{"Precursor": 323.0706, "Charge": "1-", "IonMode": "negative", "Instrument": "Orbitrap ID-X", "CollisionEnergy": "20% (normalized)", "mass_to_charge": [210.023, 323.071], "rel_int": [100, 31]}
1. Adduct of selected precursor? [M-H]-
2. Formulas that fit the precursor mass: C14H16N2O5S (-0.4 ppm), C12H10F2N6O3 (-1.1 ppm), C8H14F5N4O2P (+1.3 ppm), C14H13F5O3 (-1.9 ppm), C13H14FN4O3P (-2.7 ppm); 44 CHNOPSFCl formulas within 5 ppm
3. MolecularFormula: C14H16N2O5S
4. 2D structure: CN1C(=O)Cc2cc(S(=O)(=O)N3CCCC3C(=O)O)ccc21
